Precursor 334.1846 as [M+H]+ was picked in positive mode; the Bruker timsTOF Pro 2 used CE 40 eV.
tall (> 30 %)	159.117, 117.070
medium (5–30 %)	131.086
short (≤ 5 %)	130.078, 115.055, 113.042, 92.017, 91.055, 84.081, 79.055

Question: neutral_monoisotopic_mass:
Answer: 333.1763
Question: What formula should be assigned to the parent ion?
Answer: C19H28NO2S+
Question: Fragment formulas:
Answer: 159.117 C12H15+; 131.086 C10H11+; 117.070 C9H9+; 92.017 C2H6NOS+
Question: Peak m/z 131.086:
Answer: C10H11+
Question: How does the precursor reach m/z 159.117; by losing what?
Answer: C7H13NO2S
Question: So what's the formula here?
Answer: C19H27NO2S
Question: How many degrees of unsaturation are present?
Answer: 7
Question: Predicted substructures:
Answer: amide; thioether; benzene ring
Question: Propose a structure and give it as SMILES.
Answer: CC(NC(=O)CSCC1(C)COC1)c1ccc2c(c1)CCCC2
